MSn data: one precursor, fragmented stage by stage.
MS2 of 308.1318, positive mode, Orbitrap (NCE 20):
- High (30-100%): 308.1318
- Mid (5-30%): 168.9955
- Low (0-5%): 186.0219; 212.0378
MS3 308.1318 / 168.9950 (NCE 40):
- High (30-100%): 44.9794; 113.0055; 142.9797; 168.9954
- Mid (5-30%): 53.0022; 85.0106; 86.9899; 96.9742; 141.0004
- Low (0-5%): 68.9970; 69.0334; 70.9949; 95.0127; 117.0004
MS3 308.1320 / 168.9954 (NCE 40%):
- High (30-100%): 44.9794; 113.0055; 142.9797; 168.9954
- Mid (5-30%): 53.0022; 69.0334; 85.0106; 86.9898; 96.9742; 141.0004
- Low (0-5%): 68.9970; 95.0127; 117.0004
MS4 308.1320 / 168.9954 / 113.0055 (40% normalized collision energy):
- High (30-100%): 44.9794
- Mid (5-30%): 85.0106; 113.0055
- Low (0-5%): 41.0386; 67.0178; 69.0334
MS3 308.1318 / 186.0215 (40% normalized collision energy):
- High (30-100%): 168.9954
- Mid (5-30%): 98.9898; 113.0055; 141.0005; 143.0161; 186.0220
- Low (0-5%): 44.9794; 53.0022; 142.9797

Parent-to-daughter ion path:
C16H22NO3S+, minus C9H17N gives C7H5O3S+, minus C2O2 gives C5H5OS+
C16H22NO3S+, minus C9H14 gives C7H8NO3S+
adduct	[M+H]+
formula	C16H21NO3S
smiles	s1cc2c(c1C(=O)N1C(C)CC3CCCCC31)OCCO2
